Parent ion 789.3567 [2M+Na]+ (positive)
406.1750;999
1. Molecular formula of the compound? C21H25N3O4
2. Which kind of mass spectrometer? Bruker timsTOF Pro 2
3. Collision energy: 20/40/60 eV combined
4. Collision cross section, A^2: 272.2
